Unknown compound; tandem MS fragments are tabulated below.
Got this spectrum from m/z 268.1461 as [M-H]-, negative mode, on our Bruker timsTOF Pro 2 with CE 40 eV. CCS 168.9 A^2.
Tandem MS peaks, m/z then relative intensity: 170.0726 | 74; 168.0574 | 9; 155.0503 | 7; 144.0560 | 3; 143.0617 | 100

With [M-H]- as the ion type, we get M = 268.1461 + 1.0073 = 269.1534.
We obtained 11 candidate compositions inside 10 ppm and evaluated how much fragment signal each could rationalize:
C16H19N3O +2.1 ppm, 100%
C8H23N5O3S +4.5 ppm, 100%
C9H16FN9 +7.8 ppm, 100%
C16H19N3O and C9H16FN9 tie on the fragments. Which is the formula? C16H19N3O (+2.1 ppm, RDBE 9).
Here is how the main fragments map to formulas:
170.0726 C10H8N3-, loss of C6H10O
168.0574 C10H6N3-, loss of C6H12O
144.0560 C8H6N3-, loss of C8H12O
143.0617 C9H7N2-, loss of C7H11NO
Explained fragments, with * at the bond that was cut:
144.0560 *Nc1ncnc2ccccc12
Compound: N-{7-oxaspiro[3.5]nonan-2-yl}quinazolin-4-amine. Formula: C16H19N3O. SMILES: c1ccc2c(NC3CC4(CCOCC4)C3)ncnc2c1.
